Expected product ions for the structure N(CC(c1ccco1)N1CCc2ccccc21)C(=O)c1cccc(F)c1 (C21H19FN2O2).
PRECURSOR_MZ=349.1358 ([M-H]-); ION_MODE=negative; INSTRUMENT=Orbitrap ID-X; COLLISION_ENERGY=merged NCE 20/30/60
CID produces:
- 41.9980	0.15
- 79.0183	0.63
- 116.0500	0.15
- 118.0656	0.35
- 138.0354	0.63
- 202.0668	0.05
- 230.0617	0.11
- 349.1356	1.00
